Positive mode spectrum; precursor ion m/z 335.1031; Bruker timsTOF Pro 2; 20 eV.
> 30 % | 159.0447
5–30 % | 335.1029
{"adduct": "[M+H-H2O]+", "candidate_formulas": "C19H16N2O5 (+1.3 ppm), C18H17N4O2P (-7.2 ppm), C14H20Cl2F2N4 (+8.7 ppm), C15H26ClO3PS (+10.0 ppm); 107 CHNOPSFCl formulas within 10 ppm", "formula": "C19H16N2O5", "fragments": "159.0447 C10H7O2+", "smiles": "Cc1c(C(=O)OCC(=O)Nc2ccccc2C(N)=O)oc2ccccc12", "name": "[(2-carbamoylphenyl)carbamoyl]methyl 3-methyl-1-benzofuran-2-carboxylate"}
